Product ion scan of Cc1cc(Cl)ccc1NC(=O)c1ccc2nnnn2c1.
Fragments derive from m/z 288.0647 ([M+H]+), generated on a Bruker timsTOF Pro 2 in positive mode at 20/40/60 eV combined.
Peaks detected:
- large, > 30 %: 140.026 / 143.074 / 178.043 / 206.037 / 233.048
- medium, 5–30 %: 92.037 / 102.034 / 115.055 / 142.065 / 155.061 / 166.006 / 170.084 / 171.069 / 177.035 / 205.053
Ion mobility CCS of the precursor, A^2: 167.8
